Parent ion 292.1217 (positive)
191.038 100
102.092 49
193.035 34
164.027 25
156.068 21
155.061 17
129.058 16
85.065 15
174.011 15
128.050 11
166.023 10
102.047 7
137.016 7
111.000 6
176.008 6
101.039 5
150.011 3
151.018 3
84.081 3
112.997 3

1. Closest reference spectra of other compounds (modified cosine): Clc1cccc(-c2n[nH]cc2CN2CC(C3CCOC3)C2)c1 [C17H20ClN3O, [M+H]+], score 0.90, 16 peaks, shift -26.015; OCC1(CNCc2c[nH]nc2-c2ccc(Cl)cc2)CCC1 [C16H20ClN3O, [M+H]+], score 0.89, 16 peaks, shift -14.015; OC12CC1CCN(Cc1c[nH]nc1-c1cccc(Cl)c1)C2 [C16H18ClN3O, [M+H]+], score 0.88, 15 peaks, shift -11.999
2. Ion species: [M+H]+
3. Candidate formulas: C15H18ClN3O (+2.0 ppm), C13H14FN5O2 (+4.4 ppm), C16H13N5O (+8.3 ppm), C12H22ClN3OS (-9.6 ppm); 30 CHNOPSFCl formulas within 10 ppm
4. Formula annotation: C15H18ClN3O
5. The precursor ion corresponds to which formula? C15H19ClN3O+
6. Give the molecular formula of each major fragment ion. 191.038 C10H8ClN2+; 174.011 C10H5ClN+; 156.068 C10H8N2+; 155.061 C10H7N2+; 128.050 C9H6N+; 111.000 C6H4Cl+; 102.092 C5H12NO+; 85.065 C5H9O+
7. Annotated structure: C1CCC(CNCc2c[nH]nc2-c2ccc(Cl)cc2)O1
8. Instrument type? Bruker timsTOF Pro 2
9. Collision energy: 20/40/60 eV combined
10. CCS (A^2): 167.6
